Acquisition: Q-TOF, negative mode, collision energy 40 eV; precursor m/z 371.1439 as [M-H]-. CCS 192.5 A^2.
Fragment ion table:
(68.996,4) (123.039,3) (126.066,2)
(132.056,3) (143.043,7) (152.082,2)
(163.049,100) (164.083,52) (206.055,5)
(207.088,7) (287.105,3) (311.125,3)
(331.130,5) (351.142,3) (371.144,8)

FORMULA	C15H19F3N6O2
SMILES	COCc1nc2n(n1)CC(NC(=O)c1cn(CC(F)(F)F)nc1C)CC2
